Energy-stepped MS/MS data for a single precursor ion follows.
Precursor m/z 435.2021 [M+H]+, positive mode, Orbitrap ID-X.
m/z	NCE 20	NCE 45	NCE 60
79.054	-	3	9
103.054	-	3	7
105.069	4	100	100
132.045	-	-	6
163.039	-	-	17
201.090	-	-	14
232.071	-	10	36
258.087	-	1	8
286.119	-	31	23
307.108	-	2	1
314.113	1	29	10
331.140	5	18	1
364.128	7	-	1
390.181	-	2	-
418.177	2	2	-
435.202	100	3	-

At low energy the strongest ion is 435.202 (C24H27N4O4+), but at high energy 105.069 (C8H9+) outgrows it.
FORMULA: C24H26N4O4
SMILES: c1(C(=O)OC)ccc2c(=O)n(CCc3ccccc3)c(N3CCC(C(N)=O)CC3)nc2c1
NAME: METHYL 2-(4-CARBAMOYLPIPERIDIN-1-YL)-4-OXO-3-(2-PHENYLETHYL)-3,4-DIHYDROQUINAZOLINE-7-CARBOXYLATE
